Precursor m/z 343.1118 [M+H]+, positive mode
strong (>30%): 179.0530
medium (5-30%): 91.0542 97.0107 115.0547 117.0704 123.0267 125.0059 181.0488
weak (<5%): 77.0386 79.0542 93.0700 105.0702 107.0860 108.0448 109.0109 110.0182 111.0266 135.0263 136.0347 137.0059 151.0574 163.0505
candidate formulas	C8H14ClF3N10 (+0.5 ppm), C18H18N2O3S (+2.1 ppm), C13H25Cl2N2O2P (+4.2 ppm), C11H21ClFN4O3P (+6.3 ppm), C20H19ClO3 (+6.6 ppm); 88 CHNOPSFCl formulas within 10 ppm
formula	C18H18N2O3S
precursor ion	C18H19N2O3S+
fragments	179.0530 C10H11OS+; 163.0505 C8H7N2O2+; 151.0574 C9H11S+; 125.0059 C6H5OS+; 123.0267 C7H7S+; 97.0107 C5H5S+; 91.0542 C7H7+; 79.0542 C6H7+
diagnostic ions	77.0386 = phenyl
smiles	O=C1COc2ccc(NC(=O)c3cc4c(s3)CCCCC4)cc2N1
instrument	Bruker timsTOF Pro 2
collision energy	60 eV
ccs	187.2
